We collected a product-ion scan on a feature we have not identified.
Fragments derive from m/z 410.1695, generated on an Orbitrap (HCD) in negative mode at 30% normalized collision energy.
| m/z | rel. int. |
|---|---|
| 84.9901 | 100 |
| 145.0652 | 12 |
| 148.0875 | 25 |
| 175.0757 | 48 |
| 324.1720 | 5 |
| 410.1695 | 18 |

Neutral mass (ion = [M-H]-): 410.1695 + 1.0073 = 411.1768 Da.
Mass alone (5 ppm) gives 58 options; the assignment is C20H24F3N3O3, error -0.5 ppm, RDBE 9.
Explained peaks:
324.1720 C19H22N3O2-, loss of CHF3O
175.0757 C11H11O2-, loss of C9H12F3N3O
148.0875 C8H10N3-, loss of C12H13F3O3
145.0652 C10H9O-, loss of C10H14F3N3O2
84.9901 CF3O-, loss of C19H23N3O2
Annotated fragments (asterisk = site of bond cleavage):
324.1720 *c1cccc(C2(NC(=O)CCc3cnn(C)c3C)CCOCC2)c1
175.0757 *Oc1cccc(C2(*)CCOCC2)c1
84.9901 *OC(F)(F)F
Correct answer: Cc1c(CCC(=O)NC2(c3cccc(OC(F)(F)F)c3)CCOCC2)cnn1C with formula C20H24F3N3O3
